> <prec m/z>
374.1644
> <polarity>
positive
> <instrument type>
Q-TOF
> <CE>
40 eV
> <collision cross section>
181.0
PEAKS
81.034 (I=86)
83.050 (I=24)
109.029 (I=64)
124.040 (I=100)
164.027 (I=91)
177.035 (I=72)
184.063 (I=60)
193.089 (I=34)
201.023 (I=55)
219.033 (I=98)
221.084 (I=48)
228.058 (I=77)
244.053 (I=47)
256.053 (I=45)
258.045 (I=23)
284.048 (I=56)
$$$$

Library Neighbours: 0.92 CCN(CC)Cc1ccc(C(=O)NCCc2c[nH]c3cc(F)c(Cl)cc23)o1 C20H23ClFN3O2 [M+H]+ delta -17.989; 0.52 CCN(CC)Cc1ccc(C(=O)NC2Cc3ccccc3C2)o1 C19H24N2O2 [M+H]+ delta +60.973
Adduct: [M+H]+
Neutral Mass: 373.1557
Formula: C20H24ClN3O2
Fragments: 284.048 C16H11ClNO2+; 219.033 C11H8ClN2O+; 201.023 C11H6ClN2+; 164.027 C9H7ClN+; 124.040 C6H6NO2+; 109.029 C6H5O2+; 83.050 C5H7O+; 81.034 C5H5O+
Groups: amide, tertiary amine, benzene ring, indole, furan, aryl chloride
Smiles: CCN(CC)Cc1ccc(C(=O)NCCc2c[nH]c3c(Cl)cccc23)o1
